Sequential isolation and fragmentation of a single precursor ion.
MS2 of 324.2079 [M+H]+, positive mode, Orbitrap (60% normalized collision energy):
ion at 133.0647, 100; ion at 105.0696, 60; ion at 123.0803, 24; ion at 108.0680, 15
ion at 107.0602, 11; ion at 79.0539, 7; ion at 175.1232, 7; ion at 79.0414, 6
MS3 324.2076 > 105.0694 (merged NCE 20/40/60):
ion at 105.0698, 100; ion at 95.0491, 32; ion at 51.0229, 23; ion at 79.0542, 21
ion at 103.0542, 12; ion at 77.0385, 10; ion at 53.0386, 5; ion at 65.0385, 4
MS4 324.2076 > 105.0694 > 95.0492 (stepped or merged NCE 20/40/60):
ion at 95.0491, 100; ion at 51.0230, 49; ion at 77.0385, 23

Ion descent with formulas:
C20H26N3O+ -(C12H17N3O)-> C8H9+
1. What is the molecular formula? C20H25N3O
2. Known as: 2,5-dimethyl-N-{[1-(pyridin-4-yl)piperidin-4-yl]methyl}benzamide
3. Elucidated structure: Cc1ccc(C)c(C(=O)NCC2CCN(c3ccncc3)CC2)c1
